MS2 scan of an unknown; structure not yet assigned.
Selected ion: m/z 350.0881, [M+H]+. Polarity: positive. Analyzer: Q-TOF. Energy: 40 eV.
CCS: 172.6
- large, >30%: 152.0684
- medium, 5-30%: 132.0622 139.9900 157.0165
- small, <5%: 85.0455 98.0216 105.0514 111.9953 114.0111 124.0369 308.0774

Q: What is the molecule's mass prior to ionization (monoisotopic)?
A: 349.0805
Q: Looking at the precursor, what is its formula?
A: C14H16ClF3N3O2+
Q: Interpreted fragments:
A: 157.0165 C6H6ClN2O+, 152.0684 C6H9F3N+, 139.9900 C6H3ClNO+, 132.0622 C6H8F2N+
Q: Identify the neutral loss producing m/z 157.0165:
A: C8H10F3NO
Q: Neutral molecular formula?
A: C14H15ClF3N3O2
Q: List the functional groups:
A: amide; pyridine; piperidine; trifluoromethyl; aryl chloride
Q: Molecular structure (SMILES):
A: C1CC(NC(=O)c2ccncc2Cl)CN(C(C)=O)C1C(F)(F)F
